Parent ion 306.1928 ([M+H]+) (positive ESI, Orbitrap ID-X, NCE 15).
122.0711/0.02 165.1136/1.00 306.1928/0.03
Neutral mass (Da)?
305.1852
Formulas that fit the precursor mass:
C15H23N5O2 (+1.1 ppm), C12H24FN5O3 (-2.6 ppm), C15H31NOS2 (+2.7 ppm), C10H24ClN9 (+3.9 ppm); 6 CHNOPSFCl formulas within 5 ppm
Molecular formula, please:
C15H23N5O2
Fragmentation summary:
165.1136 C8H13N4+
Name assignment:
4-(pyrazin-2-yl)-N-[(1r,4r)-4-hydroxycyclohexyl]piperazine-1-carboxamide
Connectivity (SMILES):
O=C(NC1CCC(O)CC1)N1CCN(c2cnccn2)CC1
